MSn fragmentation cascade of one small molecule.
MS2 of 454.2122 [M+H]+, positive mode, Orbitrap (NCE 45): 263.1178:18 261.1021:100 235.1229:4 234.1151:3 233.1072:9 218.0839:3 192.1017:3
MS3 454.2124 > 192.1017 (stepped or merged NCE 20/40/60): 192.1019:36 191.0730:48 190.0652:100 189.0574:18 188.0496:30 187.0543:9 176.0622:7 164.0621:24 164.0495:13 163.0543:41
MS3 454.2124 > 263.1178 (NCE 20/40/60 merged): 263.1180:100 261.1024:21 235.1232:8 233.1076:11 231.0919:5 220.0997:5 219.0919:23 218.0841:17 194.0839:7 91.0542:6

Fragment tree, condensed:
C28H28N3O3+ -(C17H14N2O)-> C11H14NO2+
C28H28N3O3+ -(C11H13NO2)-> C17H15N2O+
- Which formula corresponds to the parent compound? C28H27N3O3
- What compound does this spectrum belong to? SIS3 free base
- Assigned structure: COc1cc2c(cc1OC)CN(C(=O)C=Cc1c(-c3ccccc3)n(C)c3ncccc13)CC2
